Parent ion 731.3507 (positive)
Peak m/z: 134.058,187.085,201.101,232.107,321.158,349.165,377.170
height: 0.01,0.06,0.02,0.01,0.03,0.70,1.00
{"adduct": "[2M+Na]+", "formula": "C18H22N6O2", "fragments": "377.170 C18H22N6NaO2+, 187.085 C9H12N2NaO+", "smiles": "Cc1ccc(-c2nnn(CC(=O)N3CCCC3C(=O)NC3CC3)n2)cc1", "instrument": "Bruker timsTOF Pro 2", "collision_energy": "stepped 20/40/60 eV", "ccs": "260.2"}
